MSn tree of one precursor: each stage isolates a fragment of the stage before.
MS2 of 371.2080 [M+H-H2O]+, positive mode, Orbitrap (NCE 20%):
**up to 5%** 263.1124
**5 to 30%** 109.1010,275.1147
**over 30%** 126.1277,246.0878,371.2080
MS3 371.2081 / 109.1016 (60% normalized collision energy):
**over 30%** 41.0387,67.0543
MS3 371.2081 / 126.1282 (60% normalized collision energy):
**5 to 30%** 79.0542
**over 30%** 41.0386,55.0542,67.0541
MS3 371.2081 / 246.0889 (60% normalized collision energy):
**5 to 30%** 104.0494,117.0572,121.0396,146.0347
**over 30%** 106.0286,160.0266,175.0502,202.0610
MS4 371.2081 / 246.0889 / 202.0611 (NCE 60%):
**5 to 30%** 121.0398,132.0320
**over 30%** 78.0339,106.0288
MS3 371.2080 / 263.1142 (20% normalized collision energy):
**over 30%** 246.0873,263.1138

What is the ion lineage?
C20H27N4O3+, minus C12H14N4O3 gives C8H13+
C20H27N4O3+, minus C12H11N3O3 gives C8H16N+
C20H27N4O3+, minus C8H15N gives C12H12N3O3+, minus C2H4O gives C10H8N3O2+
C20H27N4O3+, minus C8H12 gives C12H15N4O3+
What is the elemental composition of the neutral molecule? C20H28N4O4. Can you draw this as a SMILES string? o1c(N2CCOCC2)nc2ccc(NC(=O)NCC3(O)CCCCCC3)cc12.
